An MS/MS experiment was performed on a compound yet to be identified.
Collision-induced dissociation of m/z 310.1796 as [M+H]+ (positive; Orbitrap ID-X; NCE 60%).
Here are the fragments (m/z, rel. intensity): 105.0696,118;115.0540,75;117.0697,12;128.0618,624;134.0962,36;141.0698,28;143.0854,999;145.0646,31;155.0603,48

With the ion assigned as [M+H]+, the free molecule has mass 310.1796 - 1.0073 = 309.1723.
12 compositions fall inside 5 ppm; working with C20H23NO2 (-1.8 ppm; RDBE 10).
How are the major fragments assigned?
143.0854 C11H11+, loss of C9H13NO2
134.0962 C9H12N+, loss of C11H12O2
128.0618 C10H8+, loss of C10H16NO2
115.0540 C9H7+, loss of C11H17NO2
105.0696 C8H9+, loss of C12H15NO2
Fragment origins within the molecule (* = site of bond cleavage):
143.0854 *CC1(*)CCc2ccccc2C1
128.0618 *C1(*)CCc2ccccc2C1
115.0540 *CCc1ccccc1C*
105.0696 *Cc1cccc(C)c1
The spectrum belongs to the C20H23NO2 compound Cc1cccc(CC(=O)NCC2(O)CCc3ccccc3C2)c1.
